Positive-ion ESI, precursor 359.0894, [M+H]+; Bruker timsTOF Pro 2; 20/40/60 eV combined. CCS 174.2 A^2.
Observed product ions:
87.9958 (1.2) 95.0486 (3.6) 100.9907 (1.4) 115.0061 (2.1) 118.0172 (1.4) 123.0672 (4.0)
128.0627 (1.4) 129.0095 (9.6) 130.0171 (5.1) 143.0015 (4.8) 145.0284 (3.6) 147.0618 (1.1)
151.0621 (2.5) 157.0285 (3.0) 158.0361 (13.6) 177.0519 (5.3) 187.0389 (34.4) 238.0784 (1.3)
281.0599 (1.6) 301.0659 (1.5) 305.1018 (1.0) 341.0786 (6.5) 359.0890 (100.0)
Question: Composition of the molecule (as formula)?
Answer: C15H14ClF3N4O
Question: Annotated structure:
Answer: Nc1ncnc(N2CC(O)CC2c2ccccc2C(F)(F)F)c1Cl
